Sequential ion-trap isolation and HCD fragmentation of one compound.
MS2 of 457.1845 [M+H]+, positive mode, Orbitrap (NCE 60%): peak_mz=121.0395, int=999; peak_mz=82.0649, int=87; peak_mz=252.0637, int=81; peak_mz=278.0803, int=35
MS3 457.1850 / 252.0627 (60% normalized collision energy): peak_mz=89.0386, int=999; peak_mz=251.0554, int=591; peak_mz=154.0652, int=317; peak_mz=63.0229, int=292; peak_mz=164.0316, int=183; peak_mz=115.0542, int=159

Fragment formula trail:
C24H24F3N4O2+, minus C11H15N3O gives C13H9F3NO+
FORMULA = C24H23F3N4O2
CLASS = Benzylpiperidines
SMILES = O=C(Nc1cccnc1)N1CCC(Cc2cccc(Oc3ccc(C(F)(F)F)cn3)c2)CC1
